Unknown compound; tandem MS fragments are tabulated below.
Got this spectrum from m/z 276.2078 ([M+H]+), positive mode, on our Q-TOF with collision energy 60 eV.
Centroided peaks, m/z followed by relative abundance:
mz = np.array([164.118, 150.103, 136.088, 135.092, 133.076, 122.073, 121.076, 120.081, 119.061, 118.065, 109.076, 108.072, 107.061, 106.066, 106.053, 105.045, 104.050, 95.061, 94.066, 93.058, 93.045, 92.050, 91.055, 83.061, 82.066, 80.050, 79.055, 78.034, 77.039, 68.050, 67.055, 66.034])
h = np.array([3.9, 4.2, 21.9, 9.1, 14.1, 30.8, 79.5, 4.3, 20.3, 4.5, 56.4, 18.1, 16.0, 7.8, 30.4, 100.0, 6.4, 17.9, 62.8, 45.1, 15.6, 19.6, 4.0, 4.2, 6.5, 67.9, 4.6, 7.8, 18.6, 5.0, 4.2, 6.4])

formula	C16H25N3O
smiles	c1(CNC(=O)C(C)CC(=C)C)c(C2CCC2)cnn1C
